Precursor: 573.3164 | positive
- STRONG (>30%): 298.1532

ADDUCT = [2M+Na]+
FORMULA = C15H21N3O2
INSTRUMENT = Bruker timsTOF Pro 2
COLLISION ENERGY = stepped 20/40/60 eV
CCS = 244.3
